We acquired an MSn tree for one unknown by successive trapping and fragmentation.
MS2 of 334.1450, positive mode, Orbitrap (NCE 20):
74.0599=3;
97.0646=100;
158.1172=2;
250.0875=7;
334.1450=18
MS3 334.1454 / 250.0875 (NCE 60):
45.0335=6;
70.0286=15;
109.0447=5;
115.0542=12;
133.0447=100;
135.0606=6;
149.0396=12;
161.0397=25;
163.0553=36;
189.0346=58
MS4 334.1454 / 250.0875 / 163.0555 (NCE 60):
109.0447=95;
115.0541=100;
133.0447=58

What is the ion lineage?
C18H21FNO4+, minus C5H8O gives C13H13FNO3+
{"adduct": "[M+H]+", "formula": "C18H20FNO4", "smiles": "c1c(F)ccc2c(CC(=O)N3CCOC4(CCCOC4)C3)coc12"}
